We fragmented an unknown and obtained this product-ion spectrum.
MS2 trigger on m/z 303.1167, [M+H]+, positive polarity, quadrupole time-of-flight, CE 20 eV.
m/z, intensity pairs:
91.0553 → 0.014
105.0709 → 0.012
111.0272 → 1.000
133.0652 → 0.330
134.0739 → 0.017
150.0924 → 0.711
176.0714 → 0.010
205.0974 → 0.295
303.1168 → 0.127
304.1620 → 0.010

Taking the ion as [M+H]+, the neutral mass is 303.1167 - 1.0073 = 302.1094 Da.
Taking C16H18N2O2S from the 49 candidates at 10 ppm (+1.7 ppm error, RDBE 9).
Consistent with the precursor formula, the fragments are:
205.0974 C11H13N2O2+, loss of C5H6S
150.0924 C9H12NO+, loss of C7H7NOS
133.0652 C9H9O+, loss of C7H10N2OS
111.0272 C6H7S+, loss of C10H12N2O2
Fragment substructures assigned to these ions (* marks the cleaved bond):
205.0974 *CNC(=O)NC1COc2ccccc2C1
150.0924 *NC1COc2ccccc2C1
133.0652 *C1COc2ccccc2C1
111.0272 *Cc1sccc1C
Record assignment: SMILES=Cc1ccsc1CNC(=O)NC1COc2ccccc2C1; formula=C16H18N2O2S
